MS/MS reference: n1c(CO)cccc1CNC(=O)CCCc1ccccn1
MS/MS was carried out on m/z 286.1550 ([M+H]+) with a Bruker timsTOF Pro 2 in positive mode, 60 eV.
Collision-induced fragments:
<5%: 65.0389 / 80.0497 / 94.0651
5-30%: 77.0383 / 78.0339 / 118.0656
>30%: 92.0498 / 120.0812
